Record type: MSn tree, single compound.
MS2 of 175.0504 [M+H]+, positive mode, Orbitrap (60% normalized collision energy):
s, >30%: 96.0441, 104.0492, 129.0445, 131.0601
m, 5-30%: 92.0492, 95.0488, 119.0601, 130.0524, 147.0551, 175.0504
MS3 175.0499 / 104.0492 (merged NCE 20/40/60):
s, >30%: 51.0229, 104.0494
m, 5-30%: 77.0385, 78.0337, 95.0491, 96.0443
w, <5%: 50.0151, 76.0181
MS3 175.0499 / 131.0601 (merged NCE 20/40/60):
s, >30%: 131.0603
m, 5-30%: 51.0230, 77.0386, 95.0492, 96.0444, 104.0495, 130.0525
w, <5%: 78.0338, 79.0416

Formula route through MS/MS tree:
C9H7N2O2+, minus CO2 gives C8H7N2+
formula	C9H6N2O2
smiles	O=C(O)c1cnc2cnccc2c1
name	1,7-NAPHTHYRIDINE-3-CARBOXYLIC ACID
